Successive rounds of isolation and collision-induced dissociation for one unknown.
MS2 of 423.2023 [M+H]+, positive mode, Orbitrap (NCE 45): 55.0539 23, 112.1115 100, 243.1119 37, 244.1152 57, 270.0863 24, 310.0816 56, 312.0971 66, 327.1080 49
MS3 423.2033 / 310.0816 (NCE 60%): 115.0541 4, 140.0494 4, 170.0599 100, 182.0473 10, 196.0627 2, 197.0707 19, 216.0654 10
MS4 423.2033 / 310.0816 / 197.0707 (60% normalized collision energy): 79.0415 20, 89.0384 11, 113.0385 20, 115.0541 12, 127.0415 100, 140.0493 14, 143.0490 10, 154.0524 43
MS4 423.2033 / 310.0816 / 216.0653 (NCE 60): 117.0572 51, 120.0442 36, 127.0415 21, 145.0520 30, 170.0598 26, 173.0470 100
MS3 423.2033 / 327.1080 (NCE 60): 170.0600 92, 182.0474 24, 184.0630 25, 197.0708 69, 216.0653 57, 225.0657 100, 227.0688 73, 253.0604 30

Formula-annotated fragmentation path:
C23H27N4O4+, minus C7H15N gives C16H12N3O4+
C23H27N4O4+, minus C7H12 gives C16H15N4O4+
State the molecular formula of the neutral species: C23H26N4O4. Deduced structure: COc1ccc(-n2c(=O)n(C)c(=O)c3cc(C(=O)NC4CCCCCC4)cnc32)cc1. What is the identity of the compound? N-CYCLOHEPTYL-1-(4-METHOXYPHENYL)-3-METHYL-2,4-DIOXO-1H,2H,3H,4H-PYRIDO[2,3-D]PYRIMIDINE-6-CARBOXAMIDE.
